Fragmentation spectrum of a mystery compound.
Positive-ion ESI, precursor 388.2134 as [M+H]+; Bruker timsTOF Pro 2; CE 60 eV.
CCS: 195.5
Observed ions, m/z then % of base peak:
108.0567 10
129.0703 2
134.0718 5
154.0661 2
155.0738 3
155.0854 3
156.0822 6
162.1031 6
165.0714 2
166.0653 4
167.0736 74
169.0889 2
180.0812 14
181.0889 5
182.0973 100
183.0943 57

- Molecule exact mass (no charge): 387.2059
- Looking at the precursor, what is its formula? C23H26N5O+
- Peak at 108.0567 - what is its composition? C5H6N3+
- Fragment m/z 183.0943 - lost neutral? C11H15N3O
- What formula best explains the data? C23H25N5O
- Determine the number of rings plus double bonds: 14
- Structural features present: amide, aniline nitrogen, benzene ring, pyridine, piperidine
- Give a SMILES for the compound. CC(NC(=O)C1CCN(c2cnccn2)CC1)c1ccc(-c2ccncc2)cc1
